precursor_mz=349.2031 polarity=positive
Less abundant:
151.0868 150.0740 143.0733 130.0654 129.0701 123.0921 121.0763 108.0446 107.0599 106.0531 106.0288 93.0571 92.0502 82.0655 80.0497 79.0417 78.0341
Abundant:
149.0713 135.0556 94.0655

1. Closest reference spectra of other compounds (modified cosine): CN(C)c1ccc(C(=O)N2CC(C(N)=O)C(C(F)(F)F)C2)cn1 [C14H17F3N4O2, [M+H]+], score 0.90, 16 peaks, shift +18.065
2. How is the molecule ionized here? [M+H]+
3. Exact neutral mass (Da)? 348.1950
4. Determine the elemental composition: C21H24N4O
5. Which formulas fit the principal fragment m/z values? 151.0868 C8H11N2O+; 149.0713 C8H9N2O+; 135.0556 C7H7N2O+; 121.0763 C7H9N2+; 108.0446 C6H6NO+; 94.0655 C6H8N+; 80.0497 C5H6N+; 78.0341 C5H4N+
6. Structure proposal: CN(C)c1ccc(C(=O)N2CCC(c3cc4ccccc4[nH]3)CC2)cn1
7. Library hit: 5-[4-(1H-indol-2-yl)piperidine-1-carbonyl]-N,N-dimethylpyridin-2-amine
8. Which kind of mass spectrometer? Bruker timsTOF Pro 2
9. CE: 60 eV
10. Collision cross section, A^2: 177.8
